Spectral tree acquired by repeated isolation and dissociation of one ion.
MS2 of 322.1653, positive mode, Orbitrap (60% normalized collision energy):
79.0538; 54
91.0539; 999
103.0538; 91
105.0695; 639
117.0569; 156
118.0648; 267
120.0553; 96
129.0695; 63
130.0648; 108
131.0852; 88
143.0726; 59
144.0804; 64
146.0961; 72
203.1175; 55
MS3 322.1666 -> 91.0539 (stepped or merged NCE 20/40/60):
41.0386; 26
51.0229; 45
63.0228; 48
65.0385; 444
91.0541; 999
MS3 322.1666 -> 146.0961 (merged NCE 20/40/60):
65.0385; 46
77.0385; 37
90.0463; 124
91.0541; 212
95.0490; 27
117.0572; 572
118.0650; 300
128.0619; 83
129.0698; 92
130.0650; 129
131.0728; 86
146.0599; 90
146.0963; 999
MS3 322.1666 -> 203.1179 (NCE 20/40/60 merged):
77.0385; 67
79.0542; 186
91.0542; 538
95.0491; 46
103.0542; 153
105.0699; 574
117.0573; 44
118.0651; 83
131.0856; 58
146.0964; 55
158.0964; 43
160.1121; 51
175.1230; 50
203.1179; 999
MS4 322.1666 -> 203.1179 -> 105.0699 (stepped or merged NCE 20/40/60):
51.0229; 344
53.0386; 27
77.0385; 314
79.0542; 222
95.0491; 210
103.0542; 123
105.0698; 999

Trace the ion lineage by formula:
C18H20N5O+ -(C11H13N5O)-> C7H7+
C18H20N5O+ -(C8H8N4O)-> C10H12N+
C18H20N5O+ -(C6H5N3)-> C12H15N2O+
1. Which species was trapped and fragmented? [M+H]+
2. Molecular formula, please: C18H19N5O
3. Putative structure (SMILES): CCC(Cc1ccccc1)=NNC(=O)Cn1nc2ccccc2n1
